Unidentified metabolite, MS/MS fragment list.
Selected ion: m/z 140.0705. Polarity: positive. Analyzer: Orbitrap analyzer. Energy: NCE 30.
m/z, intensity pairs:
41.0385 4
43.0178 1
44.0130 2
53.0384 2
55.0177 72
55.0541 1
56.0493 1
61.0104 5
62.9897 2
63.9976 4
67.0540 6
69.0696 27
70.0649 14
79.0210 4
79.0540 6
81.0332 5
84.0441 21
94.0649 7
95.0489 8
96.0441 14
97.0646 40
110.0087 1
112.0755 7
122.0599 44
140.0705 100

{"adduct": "[M+H]+", "formula": "C7H9NO2", "smiles": "O=C1CCC2CCC(=O)N12", "name": "Rolziracetam"}
